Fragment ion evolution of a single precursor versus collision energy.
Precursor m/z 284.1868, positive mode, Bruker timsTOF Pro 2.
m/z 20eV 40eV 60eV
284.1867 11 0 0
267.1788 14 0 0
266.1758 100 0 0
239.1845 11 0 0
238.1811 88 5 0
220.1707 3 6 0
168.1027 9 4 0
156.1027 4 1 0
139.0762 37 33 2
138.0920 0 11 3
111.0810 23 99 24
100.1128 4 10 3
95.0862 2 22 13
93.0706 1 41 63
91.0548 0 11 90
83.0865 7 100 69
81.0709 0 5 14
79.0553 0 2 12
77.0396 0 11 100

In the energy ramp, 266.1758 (C15H24NO3+) starts as the base peak and 77.0396 (C6H5+) ends as it.
1. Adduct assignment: [M+H]+
2. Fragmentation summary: 266.1758 C15H24NO3+; 238.1811 C14H24NO2+; 139.0762 C8H11O2+; 138.0920 C8H12NO+; 111.0810 C7H11O+; 100.1128 C6H14N+; 95.0862 C7H11+; 93.0706 C7H9+
3. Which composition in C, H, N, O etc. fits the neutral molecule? C15H25NO4
4. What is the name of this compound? rac-2-({[(3aR,6aS)-hexahydro-2H-cyclopenta[b]furan-3a-yl]formamido}methyl)-2-ethylbutanoic acid
5. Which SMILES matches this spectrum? CCC(CC)(CNC(=O)C12CCCC1OCC2)C(=O)O
